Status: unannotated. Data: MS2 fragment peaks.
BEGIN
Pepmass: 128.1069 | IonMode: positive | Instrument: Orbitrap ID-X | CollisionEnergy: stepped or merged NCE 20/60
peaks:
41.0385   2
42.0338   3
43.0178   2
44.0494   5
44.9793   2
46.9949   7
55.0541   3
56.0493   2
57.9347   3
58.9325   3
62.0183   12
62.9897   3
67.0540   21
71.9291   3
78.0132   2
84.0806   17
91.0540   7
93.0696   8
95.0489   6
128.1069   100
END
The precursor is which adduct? [M+H]+. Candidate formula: C7H13NO. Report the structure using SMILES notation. OC1CC2CCC(C1)N2. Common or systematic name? Nortropine. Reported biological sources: Morus alba, Forsythia koreana.
